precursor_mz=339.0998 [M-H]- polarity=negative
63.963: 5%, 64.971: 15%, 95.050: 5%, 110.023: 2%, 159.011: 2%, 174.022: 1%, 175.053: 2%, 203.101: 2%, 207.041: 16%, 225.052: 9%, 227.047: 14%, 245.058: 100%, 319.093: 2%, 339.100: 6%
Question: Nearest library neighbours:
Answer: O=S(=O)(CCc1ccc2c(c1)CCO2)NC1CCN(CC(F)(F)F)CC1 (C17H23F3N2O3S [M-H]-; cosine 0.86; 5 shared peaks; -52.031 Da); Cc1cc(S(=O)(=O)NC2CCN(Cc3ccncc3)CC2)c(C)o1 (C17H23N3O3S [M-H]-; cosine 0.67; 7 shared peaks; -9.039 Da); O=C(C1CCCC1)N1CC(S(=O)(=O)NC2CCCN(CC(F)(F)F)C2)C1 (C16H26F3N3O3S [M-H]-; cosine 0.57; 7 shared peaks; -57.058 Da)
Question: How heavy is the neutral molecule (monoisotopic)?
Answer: 340.1068
Question: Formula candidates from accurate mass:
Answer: C13H19F3N2O3S (+0.7 ppm), C14H20F3O4P (+5.7 ppm), C14H26FO2PS2 (-7.4 ppm); 84 CHNOPSFCl formulas within 10 ppm
Question: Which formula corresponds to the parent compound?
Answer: C13H19F3N2O3S
Question: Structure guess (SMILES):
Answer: Cc1cc(S(=O)(=O)NC2CCN(CC(F)(F)F)CC2)c(C)o1
Question: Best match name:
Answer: 2,5-dimethyl-N-[1-(2,2,2-trifluoroethyl)piperidin-4-yl]furan-3-sulfonamide
Question: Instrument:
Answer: Bruker timsTOF Pro 2
Question: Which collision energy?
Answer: 40 eV
Question: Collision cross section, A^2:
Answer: 176.8
